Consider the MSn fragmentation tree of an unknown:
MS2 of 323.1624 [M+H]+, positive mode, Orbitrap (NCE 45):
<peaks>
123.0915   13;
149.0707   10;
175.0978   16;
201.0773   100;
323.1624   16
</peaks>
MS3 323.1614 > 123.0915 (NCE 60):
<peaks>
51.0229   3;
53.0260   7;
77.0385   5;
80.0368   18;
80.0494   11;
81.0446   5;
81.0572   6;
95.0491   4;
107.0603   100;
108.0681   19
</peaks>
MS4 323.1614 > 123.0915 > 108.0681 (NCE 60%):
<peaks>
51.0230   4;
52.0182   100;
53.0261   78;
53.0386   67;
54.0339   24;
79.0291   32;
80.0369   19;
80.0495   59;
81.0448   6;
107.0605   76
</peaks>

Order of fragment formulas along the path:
C17H19N6O+ -(C10H8N4O)-> C7H11N2+ -(CH3)-> C6H8N2+
1. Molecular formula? C17H18N6O
2. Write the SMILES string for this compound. CC(C)c1ncncc1C(=O)Nc1cccc(-c2nncn2C)c1
